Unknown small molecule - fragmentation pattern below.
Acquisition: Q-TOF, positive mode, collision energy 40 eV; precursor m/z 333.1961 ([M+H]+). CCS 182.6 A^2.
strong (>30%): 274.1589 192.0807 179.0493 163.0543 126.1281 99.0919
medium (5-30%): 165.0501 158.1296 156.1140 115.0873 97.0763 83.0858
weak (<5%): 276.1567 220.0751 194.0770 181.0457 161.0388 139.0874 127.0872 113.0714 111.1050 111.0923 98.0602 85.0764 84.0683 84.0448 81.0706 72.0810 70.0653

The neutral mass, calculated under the [M+H]+ assumption, is 333.1961 - 1.0073 = 332.1888 Da.
27 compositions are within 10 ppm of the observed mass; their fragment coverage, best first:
C14H28N4O3S +1.8 ppm, 97%
C12H22F2N8O +1.1 ppm, 90%
C14H25F5N2O +0.4 ppm, 71%
C15H21FN8 +4.5 ppm, 62%
C14H25FN4O4 +8.5 ppm, 60%
C14H28N4O3S accounts for the largest share of fragment intensity and is selected (+1.8 ppm, RDBE 3).
Fragment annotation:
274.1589 C12H24N3O2S+, loss of C2H5NO
158.1296 C7H16N3O+, loss of C7H13NO2S
156.1140 C7H14N3O+, loss of C7H15NO2S
115.0873 C5H11N2O+, loss of C9H18N2O2S
99.0919 C5H11N2+, loss of C9H18N2O3S
97.0763 C5H9N2+, loss of C9H20N2O3S
83.0858 C6H11+, loss of C8H18N4O3S
Product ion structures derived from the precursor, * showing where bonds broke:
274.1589 *CN1CCN(S(=O)(=O)N(C)C2CCCCC2)CC1
158.1296 *N1CCN(CCC(N)=O)CC1
156.1140 *N1CCN(CCC(N)=O)CC1
99.0919 *CN1CCN(*)CC1
In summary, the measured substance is CN(C1CCCCC1)S(=O)(=O)N1CCN(CCC(N)=O)CC1, of composition C14H28N4O3S.
